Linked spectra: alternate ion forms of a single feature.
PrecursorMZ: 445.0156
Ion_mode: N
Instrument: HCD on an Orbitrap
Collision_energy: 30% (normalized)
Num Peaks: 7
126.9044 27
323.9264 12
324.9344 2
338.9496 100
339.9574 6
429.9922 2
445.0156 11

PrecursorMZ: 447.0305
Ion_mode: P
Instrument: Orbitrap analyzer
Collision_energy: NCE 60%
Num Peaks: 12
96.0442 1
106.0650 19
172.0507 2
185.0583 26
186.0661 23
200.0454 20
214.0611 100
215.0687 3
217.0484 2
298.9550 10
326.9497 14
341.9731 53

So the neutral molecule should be 446.0229 from 445.0156 as [M-H]-; 446.0232 from 447.0305 as [M+H]+.
What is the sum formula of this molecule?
C18H15IN4O2
Peak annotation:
from the [M-H]- precursor, 339.9574 C11H7IN3O2-, 338.9496 C11H6IN3O2-, 323.9264 C10H3IN3O2-, 126.9044 I-
Enter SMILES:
c12c(cnc3cc(I)c(OC)cc31)[nH]c(=O)n2C(C)c1ccccn1
Identify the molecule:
(R)-7-iodo-8-methoxy-1-(1-(pyridin-2-yl)ethyl)-1H-imidazo[4,5-c]quinolin-2(3H)-one
